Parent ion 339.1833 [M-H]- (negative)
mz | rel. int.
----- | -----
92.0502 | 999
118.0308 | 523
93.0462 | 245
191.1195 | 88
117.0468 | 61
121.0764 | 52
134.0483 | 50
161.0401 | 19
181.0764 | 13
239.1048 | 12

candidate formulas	C12H24N10S (-0.1 ppm), C13H30Cl2N6 (-1.0 ppm), C19H24N4O2 (+1.9 ppm), C18H28O6 (+5.8 ppm), C17H23F3N4 (+9.1 ppm); 38 CHNOPSFCl formulas within 10 ppm
formula	C19H24N4O2
fragments	191.1195 C11H15N2O-; 134.0483 C7H6N2O-; 121.0764 C7H9N2-; 118.0308 C7H4NO-; 117.0468 C7H5N2-; 93.0462 C5H5N2-; 92.0502 C6H6N-
smiles	CCc1nc(C)ncc1C(=O)Nc1ccc(C(=O)NC(C)(C)C)cc1
instrument	Bruker timsTOF Pro 2
collision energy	60 eV
ccs	197.9
